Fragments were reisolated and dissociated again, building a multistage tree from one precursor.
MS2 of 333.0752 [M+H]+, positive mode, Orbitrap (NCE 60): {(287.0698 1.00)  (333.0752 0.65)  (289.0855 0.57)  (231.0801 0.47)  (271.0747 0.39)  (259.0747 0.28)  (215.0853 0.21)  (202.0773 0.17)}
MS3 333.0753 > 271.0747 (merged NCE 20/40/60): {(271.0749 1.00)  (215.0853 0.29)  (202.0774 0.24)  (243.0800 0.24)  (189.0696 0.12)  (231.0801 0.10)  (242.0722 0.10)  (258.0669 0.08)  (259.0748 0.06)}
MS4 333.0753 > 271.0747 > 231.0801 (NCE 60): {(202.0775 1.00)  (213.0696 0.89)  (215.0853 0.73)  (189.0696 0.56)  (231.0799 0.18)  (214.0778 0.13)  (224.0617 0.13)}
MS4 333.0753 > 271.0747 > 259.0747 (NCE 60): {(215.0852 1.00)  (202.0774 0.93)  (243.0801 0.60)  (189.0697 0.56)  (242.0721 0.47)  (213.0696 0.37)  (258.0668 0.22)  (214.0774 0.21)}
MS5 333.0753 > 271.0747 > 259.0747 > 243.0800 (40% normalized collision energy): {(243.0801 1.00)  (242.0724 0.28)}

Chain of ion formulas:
C20H13O5+ -(CH2O3)-> C19H11O2+ -(C2O)-> C17H11O+
C20H13O5+ -(CH2O3)-> C19H11O2+ -(C)-> C18H11O2+ -(O)-> C18H11O+
- Formula: C20H12O5
- Annotated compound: fluorescein
- Molecular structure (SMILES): c1cc2c(cc1O)Oc1cc(O)ccc1C21OC(=O)c2ccccc21
